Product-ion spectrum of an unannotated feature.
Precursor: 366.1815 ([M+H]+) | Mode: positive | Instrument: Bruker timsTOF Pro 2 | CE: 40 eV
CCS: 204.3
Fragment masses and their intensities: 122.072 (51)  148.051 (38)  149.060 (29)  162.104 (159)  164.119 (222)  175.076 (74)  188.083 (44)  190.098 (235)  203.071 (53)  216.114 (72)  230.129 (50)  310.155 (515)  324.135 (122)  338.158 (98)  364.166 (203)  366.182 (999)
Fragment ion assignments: 324.135 C18H18N3O3+; 310.155 C18H20N3O2+; 190.098 C10H12N3O+; 164.119 C9H14N3+; 162.104 C9H12N3+
Proposed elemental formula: C21H23N3O3
What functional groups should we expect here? amide, aniline nitrogen, benzene ring, pyridine, pyrrolidine
Deduced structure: O=C(Nc1ccc(N2CCCC2)nc1)C1CC1c1ccc2c(c1)OCCO2
